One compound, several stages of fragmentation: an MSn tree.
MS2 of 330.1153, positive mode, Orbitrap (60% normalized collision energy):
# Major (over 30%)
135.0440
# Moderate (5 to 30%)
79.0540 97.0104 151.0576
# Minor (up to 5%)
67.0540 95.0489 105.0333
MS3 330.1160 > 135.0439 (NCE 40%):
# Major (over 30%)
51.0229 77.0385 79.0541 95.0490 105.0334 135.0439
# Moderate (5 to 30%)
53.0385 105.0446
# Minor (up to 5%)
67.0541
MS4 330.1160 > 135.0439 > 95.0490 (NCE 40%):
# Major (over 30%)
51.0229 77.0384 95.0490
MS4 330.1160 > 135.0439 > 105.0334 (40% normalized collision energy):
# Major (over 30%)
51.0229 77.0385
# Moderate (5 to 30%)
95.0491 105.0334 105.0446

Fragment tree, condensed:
C18H20NO3S+ -(C10H13NOS)-> C8H7O2+ -(C2O)-> C6H7O+
C18H20NO3S+ -(C10H13NOS)-> C8H7O2+ -(CH2O)-> C7H5O+
Adduct	[M+H]+
Formula	C18H19NO3S
Smiles	O=C(NCc1ccc2c(c1)OCO2)C1(c2cccs2)CCCC1
